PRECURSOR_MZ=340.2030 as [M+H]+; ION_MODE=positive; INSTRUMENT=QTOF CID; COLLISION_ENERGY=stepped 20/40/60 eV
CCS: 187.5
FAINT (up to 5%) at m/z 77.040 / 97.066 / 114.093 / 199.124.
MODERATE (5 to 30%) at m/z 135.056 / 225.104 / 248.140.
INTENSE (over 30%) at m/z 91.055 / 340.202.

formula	C20H25N3O2
smiles	O=C(c1cc(C2CC2)[nH]n1)N(Cc1ccccc1)CC1CCOCC1
name	N-benzyl-5-cyclopropyl-N-[(oxan-4-yl)methyl]-1H-pyrazole-3-carboxamide
